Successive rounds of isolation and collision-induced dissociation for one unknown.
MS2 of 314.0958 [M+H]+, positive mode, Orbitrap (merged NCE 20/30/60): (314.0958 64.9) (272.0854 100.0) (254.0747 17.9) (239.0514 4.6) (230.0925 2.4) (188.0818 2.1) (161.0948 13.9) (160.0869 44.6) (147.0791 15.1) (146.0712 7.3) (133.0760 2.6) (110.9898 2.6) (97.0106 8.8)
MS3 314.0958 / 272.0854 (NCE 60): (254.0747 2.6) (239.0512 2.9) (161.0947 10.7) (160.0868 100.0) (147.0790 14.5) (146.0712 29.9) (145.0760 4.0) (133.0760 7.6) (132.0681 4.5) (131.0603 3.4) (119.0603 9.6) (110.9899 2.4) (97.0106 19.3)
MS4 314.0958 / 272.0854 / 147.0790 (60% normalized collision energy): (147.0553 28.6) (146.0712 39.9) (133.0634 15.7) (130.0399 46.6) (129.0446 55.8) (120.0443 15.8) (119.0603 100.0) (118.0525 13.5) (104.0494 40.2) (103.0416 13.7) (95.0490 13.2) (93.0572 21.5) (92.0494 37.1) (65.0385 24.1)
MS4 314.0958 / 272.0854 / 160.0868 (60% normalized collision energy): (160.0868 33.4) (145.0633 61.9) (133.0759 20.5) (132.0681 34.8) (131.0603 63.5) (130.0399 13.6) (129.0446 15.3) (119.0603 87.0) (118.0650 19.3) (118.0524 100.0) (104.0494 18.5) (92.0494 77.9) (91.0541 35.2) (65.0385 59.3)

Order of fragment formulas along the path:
C16H16N3O2S+, minus C2H2O gives C14H14N3OS+, minus C6H5OS gives C8H9N3+
C16H16N3O2S+, minus C2H2O gives C14H14N3OS+, minus C5H4OS gives C9H10N3+
Question: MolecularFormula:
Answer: C16H15N3O2S
Question: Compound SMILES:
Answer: c1ccc2c(c1)n(C)c(=NC(C)=O)n2CC(=O)c1cccs1
